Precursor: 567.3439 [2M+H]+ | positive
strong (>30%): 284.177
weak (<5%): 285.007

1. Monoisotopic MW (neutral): 283.1685
2. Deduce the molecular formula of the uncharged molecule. C17H21N3O
3. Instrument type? Bruker timsTOF Pro 2
4. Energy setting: 20 eV
5. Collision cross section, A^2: 238.4
